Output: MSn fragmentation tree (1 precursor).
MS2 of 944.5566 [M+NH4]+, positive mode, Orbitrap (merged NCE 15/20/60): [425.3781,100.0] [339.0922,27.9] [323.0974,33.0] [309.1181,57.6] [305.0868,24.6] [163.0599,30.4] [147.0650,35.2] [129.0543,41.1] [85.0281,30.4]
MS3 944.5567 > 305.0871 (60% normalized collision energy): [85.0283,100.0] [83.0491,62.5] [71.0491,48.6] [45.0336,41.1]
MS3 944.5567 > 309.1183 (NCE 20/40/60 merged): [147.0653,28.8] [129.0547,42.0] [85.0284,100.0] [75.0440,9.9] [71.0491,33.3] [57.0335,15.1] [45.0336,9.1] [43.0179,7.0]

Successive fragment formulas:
C48H82NO17+ -(C36H65NO8)-> C12H17O9+
C48H82NO17+ -(C36H61NO8)-> C12H21O9+
- Which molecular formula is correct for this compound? C48H78O17
- Biosynthetic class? Terpenoids / Triterpenoids
- Connectivity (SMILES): CC1OC(OC2C(OC3C(OC4CCC5(C)C(CCC6(C)C5CC=C5C7CC(C)(C)CC(O)C7(C)CCC56C)C4(C)C)OC(C(=O)O)C(O)C3O)OC(CO)C(O)C2O)C(O)C(O)C1O
